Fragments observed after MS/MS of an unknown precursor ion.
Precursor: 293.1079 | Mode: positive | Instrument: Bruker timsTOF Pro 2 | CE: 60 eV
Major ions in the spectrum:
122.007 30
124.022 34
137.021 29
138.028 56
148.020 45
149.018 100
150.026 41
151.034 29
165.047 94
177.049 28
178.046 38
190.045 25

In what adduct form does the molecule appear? [M+H]+. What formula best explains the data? C13H16N4O2S. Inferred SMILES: Cc1csc2c(N3CCOCC3CC(N)=O)ncnc12.
